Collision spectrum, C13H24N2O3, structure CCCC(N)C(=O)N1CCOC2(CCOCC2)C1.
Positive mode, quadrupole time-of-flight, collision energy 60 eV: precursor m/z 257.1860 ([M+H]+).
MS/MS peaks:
67.055 (38, C5H7+), 72.081 (100, C4H10N+), 77.039 (40, C6H5+), 79.055 (18, C6H7+), 80.051 (13, C5H6N+), 82.065 (10, C5H8N+), 96.082 (10), 97.065 (49, C6H9O+)
CCS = 163.3
